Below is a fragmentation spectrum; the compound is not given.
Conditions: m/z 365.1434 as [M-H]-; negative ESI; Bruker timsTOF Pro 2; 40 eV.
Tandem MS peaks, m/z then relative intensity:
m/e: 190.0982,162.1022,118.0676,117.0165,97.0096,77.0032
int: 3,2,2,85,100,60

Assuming [M-H]-, subtracting the adduct gives 365.1434 + 1.0073 = 366.1507 Da for the neutral.
We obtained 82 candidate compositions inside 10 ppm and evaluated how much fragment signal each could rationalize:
C17H20F2N4O3 +0.9 ppm, 100%
C12H18N10O4 -1.6 ppm, 100%
C14H21F3N4O4 -2.2 ppm, 100%
C20H19FN4O2 +4.0 ppm, 100%
C10H17F3N10O2 +5.1 ppm, 100%
Coverage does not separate C17H20F2N4O3 from C12H18N10O4; the formula is C17H20F2N4O3 (+0.9 ppm, RDBE 9).
Fragment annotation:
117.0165 C5H3F2O-, loss of C12H16N4O2
97.0096 C5H2FO-, loss of C12H17FN4O2
77.0032 C5HO-, loss of C12H18F2N4O2
Conclusion: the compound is Cc1c(C2C(CNC(=O)c3ccc(C(F)F)o3)CC(=O)N2C)cnn1C, formula C17H20F2N4O3.
